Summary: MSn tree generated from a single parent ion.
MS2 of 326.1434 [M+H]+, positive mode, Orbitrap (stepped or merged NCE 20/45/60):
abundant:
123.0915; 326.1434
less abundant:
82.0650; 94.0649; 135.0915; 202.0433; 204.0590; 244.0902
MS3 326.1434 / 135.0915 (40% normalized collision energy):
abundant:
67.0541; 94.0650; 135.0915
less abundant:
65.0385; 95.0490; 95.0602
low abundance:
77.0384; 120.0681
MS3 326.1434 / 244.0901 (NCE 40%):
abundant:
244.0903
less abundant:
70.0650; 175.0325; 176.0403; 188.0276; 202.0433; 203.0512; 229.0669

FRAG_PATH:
C17H20N5S+, minus C9H9N3S gives C8H11N2+
C17H20N5S+, minus C4H6N2 gives C13H14N3S+
From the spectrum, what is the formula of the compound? C17H19N5S. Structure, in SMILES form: Cc1nccn1CC1CN(c2ncnc3sc4c(c23)CCC4)C1.
